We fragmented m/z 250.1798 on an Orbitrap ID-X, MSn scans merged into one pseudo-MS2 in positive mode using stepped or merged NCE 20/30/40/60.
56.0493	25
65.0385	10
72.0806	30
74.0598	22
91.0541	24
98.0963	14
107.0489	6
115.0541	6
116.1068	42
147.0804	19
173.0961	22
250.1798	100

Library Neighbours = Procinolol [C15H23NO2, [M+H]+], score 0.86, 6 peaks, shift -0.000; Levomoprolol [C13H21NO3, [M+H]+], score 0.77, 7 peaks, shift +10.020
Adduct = [M+H]+
Neutral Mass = 249.1729
Formula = C15H23NO2
Fragments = 116.1068 C6H14NO+; 72.0806 C4H10N+; 56.0493 C3H6N+
Class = Benzenoids / Phenol ethers
Smiles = C=CCc1ccccc1OCC(O)CNC(C)C
Name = Alprenolol
